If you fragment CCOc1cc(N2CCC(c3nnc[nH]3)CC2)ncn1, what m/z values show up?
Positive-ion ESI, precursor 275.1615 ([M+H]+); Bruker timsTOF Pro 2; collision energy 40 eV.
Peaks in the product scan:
82.066	86	C5H8N+
96.056	72	C4H6N3+
108.056	157	C5H6N3+
109.078	70	C6H9N2+
122.072	401	C6H8N3+
124.051	113	C5H6N3O+
134.072	47	C7H8N3+
136.088	738	C7H10N3+
148.088	72	C8H10N3+
151.099	461	C7H11N4+
153.114	160	C7H13N4+
175.099	105
176.084	150	C9H10N3O+
177.114	879
178.106	161
203.094	999
245.115	67	C11H13N6O+
247.131	783	C11H15N6O+
